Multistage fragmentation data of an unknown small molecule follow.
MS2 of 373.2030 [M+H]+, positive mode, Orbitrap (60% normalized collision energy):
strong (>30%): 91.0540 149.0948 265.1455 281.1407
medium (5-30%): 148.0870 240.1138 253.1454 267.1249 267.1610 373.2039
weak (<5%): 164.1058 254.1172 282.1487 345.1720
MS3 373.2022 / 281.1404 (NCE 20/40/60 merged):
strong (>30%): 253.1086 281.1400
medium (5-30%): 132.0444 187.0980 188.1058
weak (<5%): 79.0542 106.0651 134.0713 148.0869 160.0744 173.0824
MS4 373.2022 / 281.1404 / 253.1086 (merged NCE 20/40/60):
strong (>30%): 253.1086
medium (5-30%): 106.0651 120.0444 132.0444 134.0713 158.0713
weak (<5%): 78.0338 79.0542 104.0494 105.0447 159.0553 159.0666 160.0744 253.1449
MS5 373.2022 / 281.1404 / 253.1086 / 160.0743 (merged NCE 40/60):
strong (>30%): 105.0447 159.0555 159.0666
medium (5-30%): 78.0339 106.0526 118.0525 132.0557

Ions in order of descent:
C23H25N4O+, minus C7H8 gives C16H17N4O+, minus C2H4 gives C14H13N4O+, minus C6H5O gives C8H8N4+
Formula: C23H24N4O
Suggested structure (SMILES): c12ccccc1N(c1nc3c(c(NCc4ccccc4)n1)CCCC3)CCO2
